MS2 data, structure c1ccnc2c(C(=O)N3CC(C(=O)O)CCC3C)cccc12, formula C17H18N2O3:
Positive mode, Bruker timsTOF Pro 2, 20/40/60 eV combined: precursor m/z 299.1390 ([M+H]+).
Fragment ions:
{"Mz": [299.1392, 174.0561, 156.0458, 128.0506, 101.0393], "int": [28, 9, 100, 51, 7]}
CCS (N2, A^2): 166.2
